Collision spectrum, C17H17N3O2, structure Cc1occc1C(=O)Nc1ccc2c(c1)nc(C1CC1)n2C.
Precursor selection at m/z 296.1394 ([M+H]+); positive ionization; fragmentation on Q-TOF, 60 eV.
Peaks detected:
# MAJOR (30-100%)
172.0876, 109.0286
# MODERATE (5-30%)
214.0980, 199.0732, 198.0665, 187.1111, 174.0692, 173.0591, 172.0511, 171.0830, 148.0630, 147.0796, 147.0559, 146.0732, 145.0768
CCS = 175.6
